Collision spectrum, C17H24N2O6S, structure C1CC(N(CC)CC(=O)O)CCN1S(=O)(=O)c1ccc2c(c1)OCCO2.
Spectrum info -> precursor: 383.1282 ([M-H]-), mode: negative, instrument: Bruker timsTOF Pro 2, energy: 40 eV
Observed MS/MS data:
strong (>30%): 199.008 [C8H7O4S-] 214.019 [C8H8NO4S-] 339.138 [C16H23N2O4S-]
medium (5-30%): 122.025 135.045 [C8H7O2-] 156.103 [C8H14NO2-] 282.080 [C13H16NO4S-]
weak (<5%): 383.130 [C17H23N2O6S-]
CCS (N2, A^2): 180.5
